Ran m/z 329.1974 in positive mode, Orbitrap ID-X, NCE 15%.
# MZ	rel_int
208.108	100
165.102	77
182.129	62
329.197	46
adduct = [M+H]+
candidate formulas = C18H24N4O2 (+0.6 ppm), C15H28ClF3N2 (+2.5 ppm), C10H28N6O4S (+2.6 ppm), C13H25ClN8 (+3.2 ppm); 16 CHNOPSFCl formulas within 5 ppm
formula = C18H24N4O2
fragments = 208.108 C10H14N3O2+; 182.129 C9H16N3O+; 165.102 C9H13N2O+
name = 4-(5-AMINO-4-METHYL-1,2-OXAZOL-3-YL)-N-(2-PHENYLETHYL)PIPERIDINE-1-CARBOXAMIDE
smiles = Cc1c(C2CCN(C(=O)NCCc3ccccc3)CC2)noc1N
